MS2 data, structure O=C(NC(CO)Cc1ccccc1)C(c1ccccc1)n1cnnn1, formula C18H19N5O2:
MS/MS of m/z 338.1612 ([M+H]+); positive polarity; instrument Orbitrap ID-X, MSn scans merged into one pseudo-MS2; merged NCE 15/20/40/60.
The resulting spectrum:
# abundant (> 30 %)
91.054 [C7H7+] 106.065 [C7H8N+] 240.138 [C16H18NO+] 268.133 [C17H18NO2+]
# less abundant (5–30 %)
65.039 79.054 [C6H7+] 105.070 [C8H9+] 115.054 [C9H7+] 117.070 [C9H9+] 131.060 132.081 [C9H10N+] 133.065 [C9H9O+] 134.096 [C9H12N+] 144.081 [C10H10N+] 150.091 [C9H12NO+] 190.086 [C11H12NO2+]
